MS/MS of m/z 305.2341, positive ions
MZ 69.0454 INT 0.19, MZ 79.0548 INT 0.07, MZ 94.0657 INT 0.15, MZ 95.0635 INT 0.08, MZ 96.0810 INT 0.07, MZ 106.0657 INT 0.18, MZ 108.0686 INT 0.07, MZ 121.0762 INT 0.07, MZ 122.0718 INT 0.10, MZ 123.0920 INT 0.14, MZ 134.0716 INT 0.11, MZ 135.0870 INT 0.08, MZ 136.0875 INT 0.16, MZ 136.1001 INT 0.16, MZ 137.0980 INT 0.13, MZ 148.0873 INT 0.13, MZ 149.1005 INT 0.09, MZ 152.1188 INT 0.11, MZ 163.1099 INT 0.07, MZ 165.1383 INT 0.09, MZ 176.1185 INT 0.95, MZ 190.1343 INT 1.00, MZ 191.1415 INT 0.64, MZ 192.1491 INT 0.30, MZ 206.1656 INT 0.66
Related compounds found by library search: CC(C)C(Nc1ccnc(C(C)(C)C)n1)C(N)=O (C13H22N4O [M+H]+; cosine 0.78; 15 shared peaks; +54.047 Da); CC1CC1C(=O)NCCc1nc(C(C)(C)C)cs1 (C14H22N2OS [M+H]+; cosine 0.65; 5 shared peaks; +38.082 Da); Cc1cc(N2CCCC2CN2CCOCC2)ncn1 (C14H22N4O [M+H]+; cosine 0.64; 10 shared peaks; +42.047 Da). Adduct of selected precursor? [M+H]+. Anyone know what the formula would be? C17H28N4O. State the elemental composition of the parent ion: C17H29N4O+. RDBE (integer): 6. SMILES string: CC(C)C(Nc1ccnc(C(C)(C)C)n1)C(=O)N1CCCC1. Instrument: Bruker timsTOF Pro 2. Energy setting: 60 eV. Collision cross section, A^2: 181.4.
